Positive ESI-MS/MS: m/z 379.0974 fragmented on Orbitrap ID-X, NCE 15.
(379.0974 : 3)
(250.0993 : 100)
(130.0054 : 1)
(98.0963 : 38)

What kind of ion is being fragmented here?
[M+H]+
Mass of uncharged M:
378.0902
From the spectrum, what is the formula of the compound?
C19H20Cl2N2O2
Annotated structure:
O=C(Cc1ccccc1Cl)N1CCC(COc2ccncc2Cl)CC1
